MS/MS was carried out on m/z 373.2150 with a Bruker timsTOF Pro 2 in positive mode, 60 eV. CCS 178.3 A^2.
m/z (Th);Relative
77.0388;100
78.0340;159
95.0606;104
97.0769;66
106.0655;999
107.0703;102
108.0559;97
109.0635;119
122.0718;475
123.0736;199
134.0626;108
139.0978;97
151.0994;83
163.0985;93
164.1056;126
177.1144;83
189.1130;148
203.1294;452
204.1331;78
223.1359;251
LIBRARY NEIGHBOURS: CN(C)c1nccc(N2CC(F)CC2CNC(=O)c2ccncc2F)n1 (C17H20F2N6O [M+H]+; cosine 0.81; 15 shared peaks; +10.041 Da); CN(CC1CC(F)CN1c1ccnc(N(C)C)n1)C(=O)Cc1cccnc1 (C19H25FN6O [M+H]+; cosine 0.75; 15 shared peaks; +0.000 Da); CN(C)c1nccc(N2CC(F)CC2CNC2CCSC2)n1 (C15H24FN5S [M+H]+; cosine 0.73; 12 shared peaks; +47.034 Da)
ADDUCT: [M+H]+
CANDIDATE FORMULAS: C19H25FN6O (+0.9 ppm), C19H33FN2S2 (+2.2 ppm), C17H30FN4O2P (-3.5 ppm), C21H31F3S (-5.7 ppm), C16H29ClN6O2 (+9.9 ppm); 56 CHNOPSFCl formulas within 10 ppm
FORMULA: C19H25FN6O
FRAGMENTS: 203.1294 C11H15N4+; 122.0718 C6H8N3+; 106.0655 C7H8N+
SMILES: CC(C(=O)NCC1CC(F)CN1c1ccnc(N(C)C)n1)c1cccnc1
